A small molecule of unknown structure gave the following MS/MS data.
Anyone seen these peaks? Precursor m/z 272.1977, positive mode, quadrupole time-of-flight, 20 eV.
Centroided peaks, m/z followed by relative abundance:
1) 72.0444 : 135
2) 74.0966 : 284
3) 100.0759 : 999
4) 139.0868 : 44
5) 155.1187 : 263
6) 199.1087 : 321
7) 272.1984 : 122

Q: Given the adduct [M+H]+, what is the neutral mass? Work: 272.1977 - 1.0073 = 271.1904 Da.
Of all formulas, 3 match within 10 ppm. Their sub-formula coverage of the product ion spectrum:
C13H25N3O3 +3.1 ppm, 100%
C11H22FN7 -6.1 ppm, 84%
C13H25F4N -7.0 ppm, 14%
Fragment-based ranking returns C13H25N3O3; error = +3.1 ppm, RDBE = 3.
Taking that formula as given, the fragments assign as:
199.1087 C9H15N2O3+, loss of diethylamine (C4H11N)
155.1187 C8H15N2O+, loss of C5H11NO2
139.0868 C7H11N2O+, loss of C6H15NO2
100.0759 C5H10NO+, loss of C8H16N2O2
74.0966 C4H12N+, loss of C9H14N2O3
72.0444 C3H6NO+, loss of C10H20N2O2
Fragment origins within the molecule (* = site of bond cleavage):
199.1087 *C(=O)NC1CCN(C(=O)COC)CC1
139.0868 *CC(=O)N1CCC(N*)CC1
100.0759 *C(=O)N(CC)CC
74.0966 *N(CC)CC
The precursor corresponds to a C13H25N3O3 species with structure CCN(CC)C(=O)NC1CCN(C(=O)COC)CC1.
